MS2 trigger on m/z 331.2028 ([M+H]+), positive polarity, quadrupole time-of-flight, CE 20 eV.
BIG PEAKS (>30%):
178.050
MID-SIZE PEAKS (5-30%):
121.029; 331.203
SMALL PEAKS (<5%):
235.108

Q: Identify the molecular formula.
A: C19H26N2O3
Q: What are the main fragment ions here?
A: 178.050 C9H8NO3+, 121.029 C7H5O2+
Q: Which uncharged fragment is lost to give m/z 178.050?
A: C10H19N
Q: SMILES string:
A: CC1CCC(N(C(=O)c2ccc(OCC(N)=O)cc2)C2CC2)CC1
